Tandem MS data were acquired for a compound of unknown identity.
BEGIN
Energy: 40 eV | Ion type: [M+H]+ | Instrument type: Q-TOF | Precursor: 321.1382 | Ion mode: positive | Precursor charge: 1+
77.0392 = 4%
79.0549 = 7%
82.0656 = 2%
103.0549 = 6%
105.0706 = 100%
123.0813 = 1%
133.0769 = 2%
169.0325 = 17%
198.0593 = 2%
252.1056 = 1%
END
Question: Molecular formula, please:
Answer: C15H20N4O2S
Question: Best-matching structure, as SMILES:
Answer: Cc1ccc(S(=O)(=O)N2CCCC(n3ccnn3)C2)c(C)c1
